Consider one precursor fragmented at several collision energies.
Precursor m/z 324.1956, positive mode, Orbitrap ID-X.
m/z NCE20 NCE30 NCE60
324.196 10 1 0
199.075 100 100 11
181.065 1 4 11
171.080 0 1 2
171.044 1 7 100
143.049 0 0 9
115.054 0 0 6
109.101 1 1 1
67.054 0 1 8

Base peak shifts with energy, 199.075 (C13H11O2+) first, then 171.044 (C11H7O2+) at the top of the ramp.
Identify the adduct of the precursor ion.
[M+H]+
Fragment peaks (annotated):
199.075 C13H11O2+; 181.065 C13H9O+; 171.044 C11H7O2+
Anyone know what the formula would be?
C21H25NO2
Predicted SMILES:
c1(C(=O)NCCC2=CCCCC2)c(OCC)ccc2ccccc12
Molecule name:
N-[2-(1-cyclohexen-1-yl)ethyl]-2-ethoxy-1-naphthamide
